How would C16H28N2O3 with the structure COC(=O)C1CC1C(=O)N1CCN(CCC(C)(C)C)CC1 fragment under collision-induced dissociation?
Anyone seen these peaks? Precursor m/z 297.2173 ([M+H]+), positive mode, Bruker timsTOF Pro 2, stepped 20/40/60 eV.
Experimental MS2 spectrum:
71.0498|4 "C4H7O+", 85.0290|2 "C4H5O2+", 95.0134|7 "C5H3O2+", 97.0290|2 "C5H5O2+", 99.0446|8 "C5H7O2+", 127.0394|31 "C6H7O3+", 128.1438|5 "C8H18N+", 138.0554|8 "C7H8NO2+", 167.1547|8 "C10H19N2+", 168.1621|5 "C10H20N2+", 169.1701|6 "C10H21N2+", 171.1861|32 "C10H23N2+", 209.1290|3 "C11H17N2O2+", 254.1760|2 "C14H24NO3+", 265.1918|70 "C15H25N2O2+", 297.2184|100 "C16H29N2O3+"
